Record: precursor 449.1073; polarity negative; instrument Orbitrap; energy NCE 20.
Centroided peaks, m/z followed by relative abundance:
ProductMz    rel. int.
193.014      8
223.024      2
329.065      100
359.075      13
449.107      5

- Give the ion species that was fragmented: [M-H]-
- Composition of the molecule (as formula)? C21H22O11
- Connectivity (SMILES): O=C1CC(c2ccc(O)c(O)c2)Oc2cc(O)c(C3OC(CO)C(O)C(O)C3O)c(O)c21
- Title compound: 2-(3,4-dihydroxyphenyl)-5,7-dihydroxy-6-[3,4,5-trihydroxy-6-(hydroxymethyl)oxan-2-yl]-2,3-dihydrochromen-4-one
- Which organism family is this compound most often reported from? Fabaceae
